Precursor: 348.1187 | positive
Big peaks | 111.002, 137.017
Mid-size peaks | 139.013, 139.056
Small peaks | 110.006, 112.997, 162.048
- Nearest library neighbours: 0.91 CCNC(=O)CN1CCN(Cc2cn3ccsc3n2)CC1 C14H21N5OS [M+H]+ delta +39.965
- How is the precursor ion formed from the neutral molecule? [M+H]+
- Monoisotopic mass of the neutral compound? 347.1104
- Determine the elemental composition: C17H18FN3O2S
- Which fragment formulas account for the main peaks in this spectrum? 139.056 C8H8FO+; 137.017 C6H5N2S+
- From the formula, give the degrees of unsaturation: 10
- Any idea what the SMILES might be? COc1ccc(CCCC(=O)NCc2cn3ccsc3n2)cc1F
- Which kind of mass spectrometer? Bruker timsTOF Pro 2
- Collision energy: 60 eV
- CCS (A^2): 167.3
